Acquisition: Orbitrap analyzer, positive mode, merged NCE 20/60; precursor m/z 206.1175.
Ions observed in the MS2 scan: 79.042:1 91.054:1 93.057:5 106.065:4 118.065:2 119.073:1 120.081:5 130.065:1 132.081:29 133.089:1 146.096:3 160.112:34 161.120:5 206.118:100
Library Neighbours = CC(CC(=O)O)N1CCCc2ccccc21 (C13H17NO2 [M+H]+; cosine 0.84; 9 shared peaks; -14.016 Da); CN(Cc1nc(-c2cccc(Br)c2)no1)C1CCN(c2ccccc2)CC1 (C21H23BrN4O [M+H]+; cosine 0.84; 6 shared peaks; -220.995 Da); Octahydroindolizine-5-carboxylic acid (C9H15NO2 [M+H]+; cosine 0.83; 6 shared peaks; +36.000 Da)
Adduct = [M+H]+
Neutral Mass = 205.1103
Candidate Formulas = C12H15NO2 (-0.3 ppm), C5H15N7S (-3.6 ppm), C7H16ClN5 (+3.9 ppm)
Formula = C12H15NO2
Groups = carboxylic acid; pyridine
Smiles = O=C(O)C1(c2cccnc2)CCCCC1
